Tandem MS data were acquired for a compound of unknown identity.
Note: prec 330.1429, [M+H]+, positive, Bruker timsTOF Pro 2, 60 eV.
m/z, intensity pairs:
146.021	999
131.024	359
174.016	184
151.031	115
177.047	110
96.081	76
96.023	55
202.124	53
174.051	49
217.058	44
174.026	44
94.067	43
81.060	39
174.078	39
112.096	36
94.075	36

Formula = C15H18F3N3O2
Smiles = CN1CCC2OCCN(C(=O)c3cccnc3C(F)(F)F)C2C1
